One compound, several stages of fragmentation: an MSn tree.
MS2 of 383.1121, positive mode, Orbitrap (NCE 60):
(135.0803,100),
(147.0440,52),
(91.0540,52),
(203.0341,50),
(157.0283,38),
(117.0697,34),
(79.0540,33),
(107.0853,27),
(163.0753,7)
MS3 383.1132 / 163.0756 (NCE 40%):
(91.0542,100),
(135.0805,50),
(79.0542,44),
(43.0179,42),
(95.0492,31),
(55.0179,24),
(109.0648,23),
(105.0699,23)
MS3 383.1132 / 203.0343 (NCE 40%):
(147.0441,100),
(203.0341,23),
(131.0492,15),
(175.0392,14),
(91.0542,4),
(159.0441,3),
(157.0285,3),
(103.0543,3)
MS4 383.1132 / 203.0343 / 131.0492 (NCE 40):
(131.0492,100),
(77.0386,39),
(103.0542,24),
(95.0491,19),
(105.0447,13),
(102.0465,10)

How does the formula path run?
C21H19O7+, minus C11H8O5 gives C10H11O2+
C21H19O7+, minus C10H12O3 gives C11H7O4+, minus C2O3 gives C9H7O+
Adduct	[M+H]+
Formula	C21H18O7
Smiles	CC1=CC(CC2(C)OC2COc2c3occc3cc3ccc(=O)oc23)OC1=O
Name	2',3'-Epoxyindicolactone
